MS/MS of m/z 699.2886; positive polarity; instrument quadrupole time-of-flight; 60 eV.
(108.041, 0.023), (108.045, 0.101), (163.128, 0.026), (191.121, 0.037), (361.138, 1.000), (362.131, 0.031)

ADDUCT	[2M+Na]+
FORMULA	C17H18N6O2
FRAGMENTS	361.138 C17H18N6NaO2+; 108.045 C6H6NO+
SMILES	Cn1cccc1C(=O)N1CCCCC1c1nc(-c2ncccn2)no1
